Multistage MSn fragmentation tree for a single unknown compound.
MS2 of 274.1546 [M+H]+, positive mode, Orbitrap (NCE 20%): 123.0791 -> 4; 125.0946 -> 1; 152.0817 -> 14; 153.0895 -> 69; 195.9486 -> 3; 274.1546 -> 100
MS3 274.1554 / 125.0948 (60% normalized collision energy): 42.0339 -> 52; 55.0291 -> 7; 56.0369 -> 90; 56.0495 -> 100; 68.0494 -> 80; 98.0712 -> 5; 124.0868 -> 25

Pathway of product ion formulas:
C15H20N3O2+, minus C9H9O2 gives C6H11N3+
Proposed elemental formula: C15H19N3O2
Propose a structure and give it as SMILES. c1(OCc2nnc3n2CCOCC3)ccccc1CC
